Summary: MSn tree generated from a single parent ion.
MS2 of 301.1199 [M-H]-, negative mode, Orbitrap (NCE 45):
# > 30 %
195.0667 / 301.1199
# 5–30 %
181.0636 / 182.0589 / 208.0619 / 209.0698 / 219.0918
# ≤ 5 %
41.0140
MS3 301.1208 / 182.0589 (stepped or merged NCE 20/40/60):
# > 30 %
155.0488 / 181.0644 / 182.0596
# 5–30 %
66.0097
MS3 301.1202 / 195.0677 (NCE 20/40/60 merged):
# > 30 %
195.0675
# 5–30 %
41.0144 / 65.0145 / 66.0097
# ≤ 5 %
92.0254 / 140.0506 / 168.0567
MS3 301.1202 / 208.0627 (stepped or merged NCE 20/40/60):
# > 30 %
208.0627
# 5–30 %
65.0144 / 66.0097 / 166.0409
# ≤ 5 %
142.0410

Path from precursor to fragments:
C17H13N6-, minus C6H6N2 gives C11H7N4-
C17H13N6-, minus C6H7N gives C11H6N5-
Composition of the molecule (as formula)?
C17H14N6
Which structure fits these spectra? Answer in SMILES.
c1ccc(-c2cc(NCc3cccnc3)n3ncnc3n2)cc1
